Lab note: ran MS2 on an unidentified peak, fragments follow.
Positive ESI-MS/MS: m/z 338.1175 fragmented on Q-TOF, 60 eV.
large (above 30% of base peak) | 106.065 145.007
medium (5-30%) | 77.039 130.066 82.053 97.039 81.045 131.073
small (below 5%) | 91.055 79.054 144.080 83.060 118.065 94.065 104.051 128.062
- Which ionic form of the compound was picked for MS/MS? [M+H]+
- neutral_monoisotopic_mass: 337.1096
- Precursor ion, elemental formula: C15H20N3O4S+
- Determine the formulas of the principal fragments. 145.007 C4H5N2O2S+; 131.073 C9H9N+; 130.066 C9H8N+; 106.065 C7H8N+; 91.055 C7H7+; 82.053 C4H6N2+; 81.045 C4H5N2+; 77.039 C6H5+
- Fragment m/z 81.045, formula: C4H5N2+
- From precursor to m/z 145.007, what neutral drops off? C11H15NO2
- Informative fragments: 91.055 = benzyl/tropylium, 77.039 = phenyl
- So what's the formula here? C15H19N3O4S
- IHD? 8
- Functional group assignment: carboxylic acid, aniline nitrogen, sulfonamide, benzene ring, pyrazole
- Report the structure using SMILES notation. c1(S(=O)(=O)Nc2ccc(CC(CC)C(=O)O)cc2)cn[nH]c1C
- Structure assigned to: 2-{[4-(5-methyl-1H-pyrazole-4-sulfonamido)phenyl]methyl}butanoic acid
